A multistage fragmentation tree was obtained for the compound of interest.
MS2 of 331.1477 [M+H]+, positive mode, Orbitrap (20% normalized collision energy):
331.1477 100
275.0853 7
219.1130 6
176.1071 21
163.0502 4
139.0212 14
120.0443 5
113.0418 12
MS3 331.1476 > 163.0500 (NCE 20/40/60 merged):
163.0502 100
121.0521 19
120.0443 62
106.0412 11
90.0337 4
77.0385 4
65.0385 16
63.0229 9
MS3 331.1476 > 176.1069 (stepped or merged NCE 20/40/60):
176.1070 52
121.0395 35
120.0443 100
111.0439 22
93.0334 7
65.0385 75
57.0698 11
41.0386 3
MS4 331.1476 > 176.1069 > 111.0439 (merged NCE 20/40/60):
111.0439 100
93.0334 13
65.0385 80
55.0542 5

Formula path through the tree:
C18H23N2O2S+ -(C10H16S)-> C8H7N2O2+
C18H23N2O2S+ -(C7H9NOS)-> C11H14NO+
1. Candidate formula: C18H22N2O2S
2. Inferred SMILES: Cc1scc(C(=O)NN=Cc2ccc(OCC(C)C)cc2)c1C
3. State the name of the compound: N'-(4-isobutoxybenzylidene)-4,5-dimethyl-3-thiophenecarbohydrazide
